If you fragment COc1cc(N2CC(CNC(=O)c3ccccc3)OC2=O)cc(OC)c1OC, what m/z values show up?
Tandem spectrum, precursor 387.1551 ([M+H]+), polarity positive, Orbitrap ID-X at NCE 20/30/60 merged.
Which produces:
# +++ > 30 %
105.0333 [C7H5O+]; 222.1125 [C12H16NO3+]
# ++ 5–30 %
95.0488; 190.0862 [C11H12NO2+]; 191.0940 [C11H13NO2+]; 266.1023 [C13H16NO5+]; 343.1649 [C19H23N2O4+]; 387.1549 [C20H23N2O6+]
# + ≤ 5 %
77.0383 [C6H5+]; 160.0756 [C10H10NO+]; 168.0781 [C9H12O3+]; 176.0706 [C10H10NO2+]; 178.0863 [C10H12NO2+]; 192.0655 [C10H10NO3+]; 196.0967 [C10H14NO3+]; 207.0890 [C11H13NO3+]
